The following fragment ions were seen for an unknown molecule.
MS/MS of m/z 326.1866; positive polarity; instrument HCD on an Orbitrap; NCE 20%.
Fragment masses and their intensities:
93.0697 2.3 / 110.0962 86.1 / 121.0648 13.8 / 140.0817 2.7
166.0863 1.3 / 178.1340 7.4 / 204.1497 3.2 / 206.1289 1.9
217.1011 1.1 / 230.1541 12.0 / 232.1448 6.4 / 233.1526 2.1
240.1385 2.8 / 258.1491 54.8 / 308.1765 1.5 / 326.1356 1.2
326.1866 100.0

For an [M+H]+ ion, the uncharged species has mass 326.1866 - 1.0073 = 325.1793 Da.
Filtering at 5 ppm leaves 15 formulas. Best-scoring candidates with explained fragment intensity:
C11H25ClFN7O 0.0 ppm, 85%
C10H25FN7O2P +0.6 ppm, 89%
C19H23N3O2 +0.9 ppm, 99%
C9H21F2N9O2 +2.1 ppm, 91%
C19H23N3O2 is favoured by the fragmentation data (+0.9 ppm; RDBE 10).
Candidate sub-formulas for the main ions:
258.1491 C16H20NO2+, loss of C3H4N2
232.1448 C13H18N3O+, loss of C6H6O
230.1541 C15H20NO+, loss of C4H4N2O
204.1497 C12H18N3+, loss of C7H6O2
178.1340 C10H16N3+, loss of C9H8O2
121.0648 C8H9O+, loss of C11H15N3O
110.0962 C7H12N+, loss of C12H12N2O2
Bond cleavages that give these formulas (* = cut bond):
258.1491 *C1CC2CCC(C1)N2C(=O)C(C)Oc1ccccc1
232.1448 *C(C)C(=O)N1C2CCC1CC(n1cccn1)C2
178.1340 *N1C2CCC1CC(n1cccn1)C2
121.0648 *C(C)Oc1ccccc1
Record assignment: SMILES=CC(Oc1ccccc1)C(=O)N1C2CCC1CC(n1cccn1)C2; formula=C19H23N3O2
